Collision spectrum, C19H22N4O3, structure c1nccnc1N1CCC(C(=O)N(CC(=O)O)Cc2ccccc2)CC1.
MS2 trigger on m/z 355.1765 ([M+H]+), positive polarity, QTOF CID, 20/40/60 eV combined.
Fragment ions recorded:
190.0979:100 108.0562:49 162.1031:38 355.1773:37 91.0547:26 134.0722:15 172.0872:5 208.1084:4 79.0299:4 81.0450:3 160.0869:3 82.0659:3 166.0869:2
Collision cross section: 183.8
